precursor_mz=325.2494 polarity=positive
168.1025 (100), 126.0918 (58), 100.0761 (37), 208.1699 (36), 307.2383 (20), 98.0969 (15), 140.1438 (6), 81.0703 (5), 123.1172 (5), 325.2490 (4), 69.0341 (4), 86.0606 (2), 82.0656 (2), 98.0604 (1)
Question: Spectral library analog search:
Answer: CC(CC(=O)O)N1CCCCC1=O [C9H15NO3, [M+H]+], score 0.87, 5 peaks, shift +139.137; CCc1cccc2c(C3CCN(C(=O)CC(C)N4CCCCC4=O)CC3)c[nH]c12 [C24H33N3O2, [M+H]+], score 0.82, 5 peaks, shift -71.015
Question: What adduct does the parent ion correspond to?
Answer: [M+H]+
Question: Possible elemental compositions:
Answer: C18H32N2O3 (+2.6 ppm), C11H29FN8O2 (+7.3 ppm), C13H30F2N6O (-8.6 ppm); 12 CHNOPSFCl formulas within 10 ppm
Question: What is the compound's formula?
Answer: C18H32N2O3
Question: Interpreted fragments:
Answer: 307.2383 C18H31N2O2+; 208.1699 C13H22NO+; 168.1025 C9H14NO2+; 140.1438 C9H18N+; 126.0918 C7H12NO+; 100.0761 C5H10NO+; 98.0969 C6H12N+; 81.0703 C6H9+
Question: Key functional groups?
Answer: amide; lactam; alcohol
Question: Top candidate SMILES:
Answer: CC(CC(=O)NCC1(O)CCCC(C)(C)C1)N1CCCCC1=O
Question: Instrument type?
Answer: Bruker timsTOF Pro 2
Question: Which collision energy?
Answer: stepped 20/40/60 eV
Question: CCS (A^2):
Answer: 186.2
